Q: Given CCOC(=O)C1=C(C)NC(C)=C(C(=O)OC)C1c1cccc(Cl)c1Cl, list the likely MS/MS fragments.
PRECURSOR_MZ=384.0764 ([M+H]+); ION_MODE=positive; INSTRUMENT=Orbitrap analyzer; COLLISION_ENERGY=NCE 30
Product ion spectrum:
mass             Rel. Int. [%]    Annotation
==================================================
338.036          100              C16H14Cl2NO3+
278.014          85               C14H10Cl2NO+
306.009          81               C15H10Cl2NO2+
352.050          47               C17H16Cl2NO3+
324.021          42               C15H12Cl2NO3+
208.993          40               C11H7Cl2+
302.061          34               C16H13ClNO3+
280.031          23               C14H12Cl2NO+
244.054          22               C14H11ClNO+
